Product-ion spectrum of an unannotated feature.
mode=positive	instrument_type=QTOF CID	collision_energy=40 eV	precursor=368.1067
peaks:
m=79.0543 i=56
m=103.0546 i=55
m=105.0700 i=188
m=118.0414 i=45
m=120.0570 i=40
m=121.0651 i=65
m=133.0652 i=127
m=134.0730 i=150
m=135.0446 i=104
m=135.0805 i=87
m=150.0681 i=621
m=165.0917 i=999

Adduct [M+H]+ -> M = 368.1067 - 1.0073 = 367.0994 Da
We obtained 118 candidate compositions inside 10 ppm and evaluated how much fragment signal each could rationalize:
C13H16F3N3O6 +0.8 ppm, 100%
C12H17N9OS2 -0.9 ppm, 100%
C11H13N9O6 +1.5 ppm, 100%
C18H19ClFNO4 +2.1 ppm, 100%
Although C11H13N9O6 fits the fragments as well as C18H19ClFNO4 does, the formula is C18H19ClFNO4 (+2.1 ppm, RDBE 9).
Interpreting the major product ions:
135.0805 C9H11O+, loss of C9H9ClFNO3
135.0446 C8H7O2+, loss of C10H13ClFNO2
133.0652 C9H9O+, loss of C9H11ClFNO3
121.0651 C8H9O+, loss of C10H11ClFNO3; methoxybenzyl
105.0700 C8H9+, loss of C10H11ClFNO4
103.0546 C8H7+, loss of C10H13ClFNO4
79.0543 C6H7+, loss of C12H13ClFNO4
Pieces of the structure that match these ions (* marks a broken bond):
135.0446 *c1ccc(OC)c(OC)c1
It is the C18H19ClFNO4 compound drawn as COc1ccc(CCNC(=O)COc2ccc(F)c(Cl)c2)cc1OC.
